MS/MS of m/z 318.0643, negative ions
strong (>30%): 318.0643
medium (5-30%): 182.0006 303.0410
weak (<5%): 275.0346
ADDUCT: [M-H]-
FORMULA: C15H14ClN3O3
NEUTRAL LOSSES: CH3 (a methyl radical) to 303.0410
RDBE: 10
SMILES: COc1cc(Cl)c(C=NNC(=O)c2ccncc2)cc1OC
INSTRUMENT: Orbitrap ID-X
COLLISION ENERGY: 20% (normalized)
